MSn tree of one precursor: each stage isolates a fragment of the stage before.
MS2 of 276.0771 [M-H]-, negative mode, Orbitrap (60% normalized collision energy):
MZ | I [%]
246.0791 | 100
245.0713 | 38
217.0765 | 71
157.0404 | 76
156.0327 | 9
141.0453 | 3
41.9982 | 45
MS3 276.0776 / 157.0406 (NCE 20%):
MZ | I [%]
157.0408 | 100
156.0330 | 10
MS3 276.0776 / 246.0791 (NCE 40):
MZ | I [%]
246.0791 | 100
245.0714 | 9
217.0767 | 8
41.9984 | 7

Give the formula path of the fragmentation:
C16H10N3O2-, minus NO gives C16H10N2O-
What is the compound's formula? C16H11N3O2. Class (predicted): Hydroxyindoles. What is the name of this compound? INDIRUBIN-3'-MONOXIME. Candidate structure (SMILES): O=Nc1c(-c2c(O)[nH]c3ccccc23)[nH]c2ccccc12.
